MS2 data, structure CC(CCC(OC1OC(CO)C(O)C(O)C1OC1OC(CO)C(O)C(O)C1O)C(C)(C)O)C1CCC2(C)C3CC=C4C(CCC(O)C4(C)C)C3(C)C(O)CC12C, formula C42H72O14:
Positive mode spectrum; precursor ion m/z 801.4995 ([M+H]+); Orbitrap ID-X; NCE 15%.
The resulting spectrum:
High, over 30%	145.0493 [C6H9O4+], 163.0600 [C6H11O5+], 325.1128 [C12H21O10+], 423.3619 [C30H47O+], 441.3727 [C30H49O2+], 459.3829 [C30H51O3+]
Mid, 5 to 30%	85.0282 [C4H5O2+], 127.0389 [C6H7O3+], 179.1431 [C12H19O+], 189.1637 [C14H21+], 207.1745 [C14H23O+], 289.0920 [C12H17O8+], 405.3518 [C30H45+], 603.4248 [C36H59O7+]
Low, up to 5%	187.1483 [C14H19+], 477.3928 [C30H53O4+]
